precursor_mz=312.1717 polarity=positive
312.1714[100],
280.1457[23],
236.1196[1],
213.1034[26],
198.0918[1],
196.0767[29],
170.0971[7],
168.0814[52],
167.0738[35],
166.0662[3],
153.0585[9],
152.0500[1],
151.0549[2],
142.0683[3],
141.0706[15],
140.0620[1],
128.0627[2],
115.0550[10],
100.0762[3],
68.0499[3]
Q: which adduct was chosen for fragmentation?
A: [M+H]+
Q: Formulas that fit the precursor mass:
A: C12H27Cl2N5 (+0.2 ppm), C18H21N3O2 (+3.4 ppm), C13H27FNO4P (-5.6 ppm); 26 CHNOPSFCl formulas within 10 ppm
Q: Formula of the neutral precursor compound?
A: C18H21N3O2
Q: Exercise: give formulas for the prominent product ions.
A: 280.1457 C17H18N3O+, 213.1034 C13H13N2O+, 196.0767 C13H10NO+, 168.0814 C12H10N+, 167.0738 C12H9N+
Q: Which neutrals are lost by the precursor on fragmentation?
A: CH4O (methanol) to 280.1457
Q: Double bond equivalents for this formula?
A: 10
Q: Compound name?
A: N-(4-methoxypyrrolidin-3-yl)-5-(3-methylphenyl)pyridine-3-carboxamide
Q: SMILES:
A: COC1CNCC1NC(=O)c1cncc(-c2cccc(C)c2)c1
Q: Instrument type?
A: Bruker timsTOF Pro 2
Q: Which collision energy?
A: 20/40/60 eV combined
Q: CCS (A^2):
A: 187.8
